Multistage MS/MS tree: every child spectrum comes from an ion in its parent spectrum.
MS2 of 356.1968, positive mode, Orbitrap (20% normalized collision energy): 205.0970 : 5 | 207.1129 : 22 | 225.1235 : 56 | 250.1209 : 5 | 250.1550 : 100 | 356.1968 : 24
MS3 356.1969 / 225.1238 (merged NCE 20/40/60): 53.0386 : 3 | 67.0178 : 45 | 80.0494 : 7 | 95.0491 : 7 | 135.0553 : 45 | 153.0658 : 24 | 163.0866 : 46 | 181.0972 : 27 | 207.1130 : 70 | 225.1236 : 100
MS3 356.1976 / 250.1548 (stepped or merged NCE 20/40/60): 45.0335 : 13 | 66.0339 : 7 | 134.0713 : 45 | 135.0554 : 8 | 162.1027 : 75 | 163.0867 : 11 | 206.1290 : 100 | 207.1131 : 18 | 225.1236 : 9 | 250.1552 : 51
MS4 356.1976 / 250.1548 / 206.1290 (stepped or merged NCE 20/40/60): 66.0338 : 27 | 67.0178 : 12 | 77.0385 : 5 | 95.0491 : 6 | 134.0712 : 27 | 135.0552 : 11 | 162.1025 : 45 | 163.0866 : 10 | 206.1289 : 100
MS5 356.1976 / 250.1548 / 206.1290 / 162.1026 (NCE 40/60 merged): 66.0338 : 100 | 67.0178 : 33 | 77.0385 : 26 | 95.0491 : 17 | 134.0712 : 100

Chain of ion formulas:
C20H26N3O3+, minus C7H6O gives C13H20N3O2+, minus C2H4O gives C11H16N3O+, minus C2H4O gives C9H12N3+
What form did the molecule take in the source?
[M+H]+
What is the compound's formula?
C20H25N3O3
Best-matching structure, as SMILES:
CCn1nc(C(=O)N2CCOc3ccccc3C2)c2c1C(C)OC(C)C2
